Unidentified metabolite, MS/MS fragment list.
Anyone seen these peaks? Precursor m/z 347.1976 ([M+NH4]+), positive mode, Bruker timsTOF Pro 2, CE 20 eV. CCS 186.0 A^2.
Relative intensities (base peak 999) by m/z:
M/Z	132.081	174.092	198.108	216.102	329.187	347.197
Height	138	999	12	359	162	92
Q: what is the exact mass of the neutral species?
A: 329.1652
Q: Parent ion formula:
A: C17H24FN6O+
Q: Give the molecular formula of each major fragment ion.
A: 216.102 C11H12N4O+, 174.092 C11H12NO+
Q: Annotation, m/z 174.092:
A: C11H12NO+
Q: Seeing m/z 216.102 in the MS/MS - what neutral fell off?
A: C6H12FN2
Q: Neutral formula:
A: C17H20FN5O
Q: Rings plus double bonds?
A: 10
Q: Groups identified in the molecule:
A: amide; aniline nitrogen; pyridine; pyrrolidine; pyrimidine
Q: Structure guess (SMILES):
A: CN(CC1CC(F)CN1c1ccncn1)C(=O)Cc1cccnc1
